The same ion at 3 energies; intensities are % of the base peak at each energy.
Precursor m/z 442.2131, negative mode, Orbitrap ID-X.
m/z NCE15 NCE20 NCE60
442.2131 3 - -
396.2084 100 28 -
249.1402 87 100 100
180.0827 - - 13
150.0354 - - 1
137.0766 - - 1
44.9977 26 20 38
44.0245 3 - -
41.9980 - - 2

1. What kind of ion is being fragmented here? [M+HCOO]-
2. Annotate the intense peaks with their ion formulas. 396.2084 C23H27FN3O2-, 180.0827 C10H11FNO-
3. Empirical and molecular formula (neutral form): C23H28FN3O2
4. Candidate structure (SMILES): CC1(C(=O)NCc2ccc(F)cc2)CCCN(C(=O)NCCc2ccccc2)C1
5. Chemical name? N3-[(4-FLUOROPHENYL)METHYL]-3-METHYL-N1-(2-PHENYLETHYL)PIPERIDINE-1,3-DICARBOXAMIDE
